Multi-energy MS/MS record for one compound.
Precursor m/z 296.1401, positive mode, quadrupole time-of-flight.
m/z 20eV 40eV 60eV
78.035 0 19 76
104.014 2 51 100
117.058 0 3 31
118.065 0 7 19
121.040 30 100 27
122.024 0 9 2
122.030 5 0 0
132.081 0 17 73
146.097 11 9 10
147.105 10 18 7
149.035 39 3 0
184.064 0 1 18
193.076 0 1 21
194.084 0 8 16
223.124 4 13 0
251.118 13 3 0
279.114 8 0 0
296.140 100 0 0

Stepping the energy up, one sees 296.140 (C17H18N3O2+) lose its lead to 104.014 (C6H2NO+).
1. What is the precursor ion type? [M+H]+
2. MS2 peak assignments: 251.118 C16H15N2O+, 223.124 C15H15N2+, 194.084 C13H10N2+, 193.076 C13H9N2+, 149.035 C7H5N2O2+, 147.105 C10H13N+, 146.097 C10H12N+, 132.081 C9H10N+
3. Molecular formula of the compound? C17H17N3O2
4. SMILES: c12c(CC)cccc1CCN2C(=O)c1cccc(C(N)=O)n1
